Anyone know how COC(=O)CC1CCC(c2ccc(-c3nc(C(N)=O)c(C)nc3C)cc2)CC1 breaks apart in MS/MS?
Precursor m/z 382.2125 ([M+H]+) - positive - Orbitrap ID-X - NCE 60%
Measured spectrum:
30-100%: 81.069 [C6H9+], 95.085 [C7H11+], 183.091 [C12H11N2+]. 5-30%: 67.054 [C5H7+], 79.054 [C6H7+], 129.069 [C10H9+], 195.091 [C13H11N2+], 195.116 [C15H15+].
